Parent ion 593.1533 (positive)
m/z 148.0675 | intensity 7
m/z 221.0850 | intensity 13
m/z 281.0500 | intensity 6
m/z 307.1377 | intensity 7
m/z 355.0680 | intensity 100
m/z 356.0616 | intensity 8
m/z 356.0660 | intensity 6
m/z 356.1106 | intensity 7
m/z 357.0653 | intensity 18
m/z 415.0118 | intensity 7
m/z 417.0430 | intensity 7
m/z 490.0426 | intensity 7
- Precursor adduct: [2M+Na]+
- What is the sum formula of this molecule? C13H13F2NO4
- Top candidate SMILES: COC1(C(=O)O)CCN(C(=O)c2cc(F)cc(F)c2)C1
- Name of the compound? 1-(3,5-difluorobenzoyl)-3-methoxypyrrolidine-3-carboxylic acid
- Which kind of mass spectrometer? Bruker timsTOF Pro 2
- CE: 20 eV
- Collision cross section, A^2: 220.4
